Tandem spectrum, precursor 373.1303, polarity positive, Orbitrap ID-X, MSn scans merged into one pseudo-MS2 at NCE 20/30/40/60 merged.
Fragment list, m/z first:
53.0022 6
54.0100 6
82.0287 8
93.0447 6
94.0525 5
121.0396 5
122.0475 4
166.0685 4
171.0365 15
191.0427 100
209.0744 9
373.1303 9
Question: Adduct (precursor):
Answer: [M+H]+
Question: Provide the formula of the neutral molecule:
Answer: C16H19F3N4OS
Question: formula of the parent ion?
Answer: C16H20F3N4OS+
Question: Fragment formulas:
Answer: 209.0744 C10H13N2OS+; 191.0427 C7H6F3N2O+; 171.0365 C7H5F2N2O+; 82.0287 C4H4NO+; 54.0100 C3H2O+
Question: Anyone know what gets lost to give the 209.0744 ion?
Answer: C6H7F3N2
Question: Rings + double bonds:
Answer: 8
Question: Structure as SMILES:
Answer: c1(C(=O)N2CCC(c3ncc(C)s3)CC2)cn(CC(F)(F)F)nc1C
